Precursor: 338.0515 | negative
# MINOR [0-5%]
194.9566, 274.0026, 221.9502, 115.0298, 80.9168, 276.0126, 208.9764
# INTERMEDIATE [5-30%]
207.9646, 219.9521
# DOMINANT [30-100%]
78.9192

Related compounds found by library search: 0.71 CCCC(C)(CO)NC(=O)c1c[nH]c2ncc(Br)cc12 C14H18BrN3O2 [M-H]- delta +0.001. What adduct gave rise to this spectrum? [M-H]-. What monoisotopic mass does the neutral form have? 339.0582. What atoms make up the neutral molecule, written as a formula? C14H18BrN3O2. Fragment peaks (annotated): 219.9521 C8H3BrN3-; 207.9646 C8H5BrN2-; 194.9566 C7H4BrN2-; 78.9192 Br-. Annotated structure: COC1CC(CO)N(Cc2nc3cc(Br)ccc3[nH]2)C1. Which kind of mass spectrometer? Bruker timsTOF Pro 2. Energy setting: 60 eV. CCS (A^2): 171.3.
